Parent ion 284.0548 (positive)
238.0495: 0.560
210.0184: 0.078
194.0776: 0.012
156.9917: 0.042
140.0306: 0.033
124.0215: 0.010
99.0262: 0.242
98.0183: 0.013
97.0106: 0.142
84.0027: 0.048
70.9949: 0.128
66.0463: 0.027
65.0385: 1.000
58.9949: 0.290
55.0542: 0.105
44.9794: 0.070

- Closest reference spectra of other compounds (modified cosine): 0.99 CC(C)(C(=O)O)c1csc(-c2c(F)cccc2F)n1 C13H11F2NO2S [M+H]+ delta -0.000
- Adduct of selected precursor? [M+H]+
- Formula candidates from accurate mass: C13H11F2NO2S (-1.2 ppm), C5H13ClF3N5OS (-2.2 ppm), C6H11F2N7S2 (-3.6 ppm), C6H8F3N7OS (+4.3 ppm), C8H15ClN3O4P (-4.8 ppm); 21 CHNOPSFCl formulas within 5 ppm
- Neutral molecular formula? C13H11F2NO2S
- Annotate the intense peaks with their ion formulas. 238.0495 C12H10F2NS+, 210.0184 C10H6F2NS+, 55.0542 C4H7+
- What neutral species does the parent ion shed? CH2O2 (formic acid (or H2O + CO)) to 238.0495
- Degrees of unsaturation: 8
- What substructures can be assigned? carboxylic acid; benzene ring; thiazole; aryl fluoride
- Proposed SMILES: CC(C)(C(=O)O)c1csc(-c2cc(F)ccc2F)n1
- Instrument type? Orbitrap ID-X
- Collision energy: NCE 60%
